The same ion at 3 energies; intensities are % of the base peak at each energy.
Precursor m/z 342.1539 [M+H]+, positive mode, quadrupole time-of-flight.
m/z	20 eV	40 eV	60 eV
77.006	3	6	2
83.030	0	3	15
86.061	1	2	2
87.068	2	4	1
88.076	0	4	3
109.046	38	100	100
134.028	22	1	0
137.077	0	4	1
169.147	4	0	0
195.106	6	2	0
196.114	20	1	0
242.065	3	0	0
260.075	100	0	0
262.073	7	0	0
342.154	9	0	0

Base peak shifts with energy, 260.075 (C11H15FNO3S+) first, then 109.046 (C7H6F+) at the top of the ramp.
Identify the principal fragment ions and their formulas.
260.075 C11H15FNO3S+; 134.028 C4H8NO2S+; 109.046 C7H6F+
What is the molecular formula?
C17H24FNO3S
What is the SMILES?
c1(F)cccc(CS(=O)(=O)C(C)C(=O)N(C)C2CCCCC2)c1
